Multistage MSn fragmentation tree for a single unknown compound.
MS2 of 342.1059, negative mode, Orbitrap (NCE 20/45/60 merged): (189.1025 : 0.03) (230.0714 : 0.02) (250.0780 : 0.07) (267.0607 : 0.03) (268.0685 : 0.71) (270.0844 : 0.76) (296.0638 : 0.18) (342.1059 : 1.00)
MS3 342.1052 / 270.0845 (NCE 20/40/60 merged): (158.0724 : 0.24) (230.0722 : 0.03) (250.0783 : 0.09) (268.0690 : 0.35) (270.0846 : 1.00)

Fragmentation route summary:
C18H14F2N3O2-, minus C3H4O2 gives C15H10F2N3-
Which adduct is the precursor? [M-H]-. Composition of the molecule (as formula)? C18H15F2N3O2. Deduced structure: CCOC(=O)c1cnc2nc(C)ccc2c1Nc1ccc(F)c(F)c1.
